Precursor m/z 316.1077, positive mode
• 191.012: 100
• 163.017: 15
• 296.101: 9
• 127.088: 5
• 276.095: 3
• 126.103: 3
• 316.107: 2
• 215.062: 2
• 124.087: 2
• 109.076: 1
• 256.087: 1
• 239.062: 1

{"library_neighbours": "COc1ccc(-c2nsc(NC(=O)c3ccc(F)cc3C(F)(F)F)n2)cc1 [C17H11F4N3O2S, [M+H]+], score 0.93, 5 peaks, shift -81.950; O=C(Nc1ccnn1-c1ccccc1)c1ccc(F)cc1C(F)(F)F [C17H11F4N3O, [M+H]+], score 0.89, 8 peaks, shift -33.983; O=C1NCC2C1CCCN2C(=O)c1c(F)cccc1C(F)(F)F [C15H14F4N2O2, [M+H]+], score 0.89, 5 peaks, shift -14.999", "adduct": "[M+H]+", "formula": "C14H13F4N3O", "precursor_ion": "C14H14F4N3O+", "neutral_losses": "FH (hydrogen fluoride) to 296.101", "rdbe": "8", "smiles": "C(=O)(Nc1c(C)c(C)nn1C)c1ccc(F)cc1C(F)(F)F", "instrument": "Bruker timsTOF Pro 2", "collision_energy": "40 eV", "ccs": "164.2"}
